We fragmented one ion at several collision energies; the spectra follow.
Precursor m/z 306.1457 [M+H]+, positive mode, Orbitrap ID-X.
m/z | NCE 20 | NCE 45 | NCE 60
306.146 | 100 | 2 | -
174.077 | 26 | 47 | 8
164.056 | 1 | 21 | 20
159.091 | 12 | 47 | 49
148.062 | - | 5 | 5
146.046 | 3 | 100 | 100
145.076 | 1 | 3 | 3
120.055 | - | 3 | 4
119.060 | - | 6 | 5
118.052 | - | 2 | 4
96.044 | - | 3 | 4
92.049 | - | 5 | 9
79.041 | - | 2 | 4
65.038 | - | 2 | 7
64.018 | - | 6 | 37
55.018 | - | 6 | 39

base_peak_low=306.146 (C16H16N7+); base_peak_high=146.046 (C6H4N5+)
Which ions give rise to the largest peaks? 174.077 C8H8N5+; 159.091 C10H11N2+; 146.046 C6H4N5+. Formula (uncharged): C16H15N7. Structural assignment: Cc1nc2ccccc2n1C1CN(c2ccc3nncn3n2)C1.
